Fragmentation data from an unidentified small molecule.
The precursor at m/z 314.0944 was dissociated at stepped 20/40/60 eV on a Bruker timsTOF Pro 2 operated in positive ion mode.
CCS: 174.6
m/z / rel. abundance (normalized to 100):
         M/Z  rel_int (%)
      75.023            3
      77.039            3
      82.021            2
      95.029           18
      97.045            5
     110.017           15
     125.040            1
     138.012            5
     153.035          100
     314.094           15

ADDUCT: [M+H]+
FORMULA: C16H12FN3O3
SMILES: COc1ccc(F)cc1C(=O)Nc1cccc(-c2nnco2)c1
NAME: 5-fluoro-2-methoxy-N-[3-(1,3,4-oxadiazol-2-yl)phenyl]benzamide
